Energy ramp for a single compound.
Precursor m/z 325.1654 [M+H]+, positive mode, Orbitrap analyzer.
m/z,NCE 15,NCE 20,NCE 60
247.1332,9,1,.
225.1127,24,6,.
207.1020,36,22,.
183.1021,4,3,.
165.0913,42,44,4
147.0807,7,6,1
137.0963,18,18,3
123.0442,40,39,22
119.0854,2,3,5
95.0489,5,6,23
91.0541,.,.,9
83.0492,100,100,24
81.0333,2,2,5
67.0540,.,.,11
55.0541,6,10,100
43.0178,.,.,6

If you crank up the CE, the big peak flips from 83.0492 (C5H7O+) to 55.0541 (C4H7+).
1. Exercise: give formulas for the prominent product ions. 225.1127 C12H17O4+; 207.1020 C12H15O3+; 165.0913 C10H13O2+; 137.0963 C9H13O+; 123.0442 C7H7O2+; 95.0489 C6H7O+; 83.0492 C5H7O+; 67.0540 C5H7+
2. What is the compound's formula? C17H24O6
3. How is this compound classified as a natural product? Terpenoids; Sesquiterpenoids
4. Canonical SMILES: C(C)(C)C1C(OC(=O)C(C)=CC)C=C(CO)C(=O)C1OC(C)=O
